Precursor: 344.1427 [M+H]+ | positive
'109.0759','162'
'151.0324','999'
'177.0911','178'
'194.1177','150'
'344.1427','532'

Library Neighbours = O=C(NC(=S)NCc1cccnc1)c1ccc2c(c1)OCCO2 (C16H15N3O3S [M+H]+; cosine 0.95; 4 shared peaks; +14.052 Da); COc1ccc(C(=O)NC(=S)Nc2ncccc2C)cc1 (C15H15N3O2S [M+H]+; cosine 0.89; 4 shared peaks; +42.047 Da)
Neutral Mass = 343.1354
Formula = C18H21N3O2S
Rdbe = 10
Smiles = CC(C)COc1ccc(C(=O)NC(=S)NCc2cccnc2)cc1
Instrument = Orbitrap ID-X
Collision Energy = NCE 20
